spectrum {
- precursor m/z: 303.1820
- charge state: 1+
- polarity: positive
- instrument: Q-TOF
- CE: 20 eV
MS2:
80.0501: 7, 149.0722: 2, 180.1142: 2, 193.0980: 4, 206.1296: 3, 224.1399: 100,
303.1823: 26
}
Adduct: [M+H]+
Candidate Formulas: C16H22N4O2 (+1.5 ppm), C13H26ClF3N2 (+3.5 ppm), C11H22F4N4O (+5.8 ppm), C10H24F2N4O4 (-6.1 ppm); 16 CHNOPSFCl formulas within 10 ppm
Formula: C16H22N4O2
Smiles: CC1OC(C)Cc2c1nn(C)c2C(=O)N(C)Cc1ccc[nH]1
